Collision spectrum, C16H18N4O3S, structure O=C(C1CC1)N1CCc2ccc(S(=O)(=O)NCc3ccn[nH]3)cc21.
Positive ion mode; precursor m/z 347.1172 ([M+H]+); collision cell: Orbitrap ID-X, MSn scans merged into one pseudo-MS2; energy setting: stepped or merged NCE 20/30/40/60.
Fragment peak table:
MZ | 69.0334 | 81.0445 | 118.0650 | 198.1025 | 204.1019 | 267.0799 | 268.0639 | 279.0912
rel_int | 21 | 100 | 24 | 38 | 32 | 30 | 29 | 23
annotation | C4H5O+ | C4H5N2+ | C8H8N+ | - | - | C12H15N2O3S+ | - | C12H15N4O2S+
